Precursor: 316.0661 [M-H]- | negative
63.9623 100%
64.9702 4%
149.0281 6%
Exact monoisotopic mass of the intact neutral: 317.0733
Formulas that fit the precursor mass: C9H12F5N5S (+0.1 ppm), C13H16FNO5S (+0.2 ppm), C8H11F4N5O4 (-4.2 ppm); 28 CHNOPSFCl formulas within 5 ppm
Top-ranked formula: C13H16FNO5S
What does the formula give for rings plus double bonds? 6
Predicted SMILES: O=C(O)C(NS(=O)(=O)CC1CCOC1)c1ccccc1F
Which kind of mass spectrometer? Orbitrap ID-X
Energy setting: NCE 60%
